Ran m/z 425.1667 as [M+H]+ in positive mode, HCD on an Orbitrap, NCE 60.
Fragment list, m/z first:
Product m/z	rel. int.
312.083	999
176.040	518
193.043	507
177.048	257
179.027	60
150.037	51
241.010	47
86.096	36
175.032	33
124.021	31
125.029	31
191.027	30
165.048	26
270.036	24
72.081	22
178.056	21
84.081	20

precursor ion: C19H29N4O3S2+
fragments: 312.083 C13H18N3O2S2+, 241.010 C9H9N2O2S2+, 193.043 C9H9N2OS+, 179.027 C8H7N2OS+, 177.048 C9H9N2S+, 176.040 C9H8N2S+, 175.032 C9H7N2S+, 86.096 C5H12N+
formula: C19H28N4O3S2
rdbe: 8
name: N-METHYL-5-(4-METHYL-1,3-THIAZOL-2-YL)-1-[2-OXO-2-(PIPERIDIN-1-YL)ETHYL]-N-PROPYL-1H-PYRROLE-3-SULFONAMIDE
smiles: CCCN(C)S(=O)(=O)c1cc(-c2nc(C)cs2)n(CC(=O)N2CCCCC2)c1
